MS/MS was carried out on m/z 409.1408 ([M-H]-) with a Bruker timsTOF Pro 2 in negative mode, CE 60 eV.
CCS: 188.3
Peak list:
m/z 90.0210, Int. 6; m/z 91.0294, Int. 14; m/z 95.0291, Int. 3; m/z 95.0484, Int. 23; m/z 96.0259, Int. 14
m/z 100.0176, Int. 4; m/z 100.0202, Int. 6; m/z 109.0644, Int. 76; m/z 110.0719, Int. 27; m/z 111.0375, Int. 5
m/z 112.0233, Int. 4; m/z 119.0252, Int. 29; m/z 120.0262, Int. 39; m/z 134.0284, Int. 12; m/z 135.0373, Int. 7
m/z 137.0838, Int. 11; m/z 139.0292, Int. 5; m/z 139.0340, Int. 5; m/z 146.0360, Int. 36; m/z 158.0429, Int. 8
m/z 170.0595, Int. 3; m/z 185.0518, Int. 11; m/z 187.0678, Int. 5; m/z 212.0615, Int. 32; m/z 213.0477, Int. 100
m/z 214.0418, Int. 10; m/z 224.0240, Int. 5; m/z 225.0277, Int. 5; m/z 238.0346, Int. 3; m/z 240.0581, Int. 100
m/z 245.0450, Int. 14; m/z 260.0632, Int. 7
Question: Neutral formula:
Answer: C18H18F4N6O
Question: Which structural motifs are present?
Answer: tertiary amine, benzene ring, pyrrolidine, trifluoromethyl, aryl fluoride
Question: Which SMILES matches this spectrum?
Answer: Fc1cccc(-c2noc(C3(C(F)(F)F)CCN(Cc4n[nH]c(CC)n4)C3)n2)c1
